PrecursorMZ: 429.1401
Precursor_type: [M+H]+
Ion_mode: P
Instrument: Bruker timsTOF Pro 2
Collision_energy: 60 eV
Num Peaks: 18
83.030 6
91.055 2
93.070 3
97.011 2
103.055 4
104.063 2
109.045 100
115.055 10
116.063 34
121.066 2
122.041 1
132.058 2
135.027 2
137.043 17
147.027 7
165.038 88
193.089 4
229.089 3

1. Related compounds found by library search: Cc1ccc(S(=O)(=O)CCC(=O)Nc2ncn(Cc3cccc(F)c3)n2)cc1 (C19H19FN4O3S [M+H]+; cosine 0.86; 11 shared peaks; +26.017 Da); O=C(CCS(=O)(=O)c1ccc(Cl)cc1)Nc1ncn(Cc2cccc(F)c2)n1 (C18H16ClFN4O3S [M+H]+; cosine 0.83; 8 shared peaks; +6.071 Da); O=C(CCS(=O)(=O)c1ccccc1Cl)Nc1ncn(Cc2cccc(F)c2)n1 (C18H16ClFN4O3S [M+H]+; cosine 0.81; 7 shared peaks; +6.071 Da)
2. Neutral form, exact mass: 428.1318
3. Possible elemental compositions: C21H21FN4O3S (+2.3 ppm), C11H27F2N4O7PS (+5.2 ppm), C19H21ClN8S (+7.0 ppm), C9H18F6N10OS (+8.9 ppm), C17H30ClO8P (-9.0 ppm); 234 CHNOPSFCl formulas within 10 ppm
4. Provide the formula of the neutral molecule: C21H21FN4O3S
5. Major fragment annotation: 109.045 C7H6F+
6. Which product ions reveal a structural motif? 109.045 = fluorobenzyl
7. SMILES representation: O=C(CCS(=O)(=O)c1ccc2c(c1)CCC2)Nc1ncn(Cc2cccc(F)c2)n1
